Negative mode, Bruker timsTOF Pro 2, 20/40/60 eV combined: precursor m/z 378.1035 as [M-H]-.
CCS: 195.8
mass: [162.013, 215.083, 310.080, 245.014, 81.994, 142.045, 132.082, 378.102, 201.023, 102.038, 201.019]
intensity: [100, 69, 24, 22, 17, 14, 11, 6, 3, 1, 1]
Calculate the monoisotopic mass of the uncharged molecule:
379.1103
Propose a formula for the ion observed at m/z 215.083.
C12H11N2O2-
Which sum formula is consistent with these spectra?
C19H17N5O2S
Groups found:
amide; benzene ring; thiazole; pyrimidine
Annotated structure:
O=C(NCC(=O)N1CCCc2ccccc21)c1cnc(-c2ncccn2)s1
What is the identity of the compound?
N-[2-oxo-2-(1,2,3,4-tetrahydroquinolin-1-yl)ethyl]-2-(pyrimidin-2-yl)-1,3-thiazole-5-carboxamide
